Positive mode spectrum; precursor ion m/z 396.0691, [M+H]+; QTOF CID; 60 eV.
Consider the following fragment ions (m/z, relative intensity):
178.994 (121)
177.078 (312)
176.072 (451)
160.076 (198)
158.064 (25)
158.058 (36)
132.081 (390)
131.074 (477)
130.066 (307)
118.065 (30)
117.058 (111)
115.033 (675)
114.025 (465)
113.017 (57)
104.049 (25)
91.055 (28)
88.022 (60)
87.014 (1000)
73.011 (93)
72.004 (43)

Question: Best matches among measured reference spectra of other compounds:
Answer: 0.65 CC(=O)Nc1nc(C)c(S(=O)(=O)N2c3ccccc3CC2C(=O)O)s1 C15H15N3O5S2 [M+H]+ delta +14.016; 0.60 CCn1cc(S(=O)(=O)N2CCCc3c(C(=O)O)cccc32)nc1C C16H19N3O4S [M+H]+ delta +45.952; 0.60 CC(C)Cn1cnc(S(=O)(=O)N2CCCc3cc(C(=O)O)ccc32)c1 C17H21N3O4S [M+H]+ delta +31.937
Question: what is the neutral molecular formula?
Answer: C16H17N3O5S2
Question: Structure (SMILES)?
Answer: CC(=O)Nc1nc(C)c(S(=O)(=O)N2CCCc3cc(C(=O)O)ccc32)s1
Question: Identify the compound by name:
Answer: 1-[(2-acetamido-4-methyl-1,3-thiazol-5-yl)sulfonyl]-1,2,3,4-tetrahydroquinoline-6-carboxylic acid
